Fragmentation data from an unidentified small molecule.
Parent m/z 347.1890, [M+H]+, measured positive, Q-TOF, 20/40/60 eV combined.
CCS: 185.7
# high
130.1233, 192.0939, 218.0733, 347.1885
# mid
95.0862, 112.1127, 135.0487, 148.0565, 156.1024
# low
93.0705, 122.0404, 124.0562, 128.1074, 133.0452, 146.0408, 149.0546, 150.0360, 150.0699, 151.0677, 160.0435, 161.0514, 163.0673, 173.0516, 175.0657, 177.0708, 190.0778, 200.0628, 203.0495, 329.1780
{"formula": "C18H23FN4O2", "groups": "alcohol, urea, benzene ring, pyrrolidine, pyrazole, aryl fluoride", "smiles": "Cn1nc(NC(=O)N2CC(C)(C)CC2CO)cc1-c1ccc(F)cc1"}
